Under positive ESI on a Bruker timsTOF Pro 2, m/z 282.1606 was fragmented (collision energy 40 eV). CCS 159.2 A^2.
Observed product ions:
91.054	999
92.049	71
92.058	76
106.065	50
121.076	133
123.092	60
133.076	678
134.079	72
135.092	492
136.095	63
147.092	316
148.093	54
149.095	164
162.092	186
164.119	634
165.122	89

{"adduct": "[M+H]+", "neutral_mass": "281.1528", "precursor_ion": "C17H20N3O+", "fragments": "164.119 C9H14N3+; 162.092 C10H12NO+; 147.092 C9H11N2+; 135.092 C8H11N2+; 133.076 C8H9N2+; 121.076 C7H9N2+; 92.049 C6H6N+; 91.054 C7H7+", "diagnostic_ions": "91.054 = benzyl/tropylium", "formula": "C17H19N3O", "rdbe": "10", "groups": "amide, aniline nitrogen, benzene ring, pyridine", "smiles": "CN1CCN(C(=O)Cc2ccccc2)Cc2cccnc21", "name": "1-{1-methyl-1H,2H,3H,4H,5H-pyrido[2,3-e][1,4]diazepin-4-yl}-2-phenylethan-1-one"}
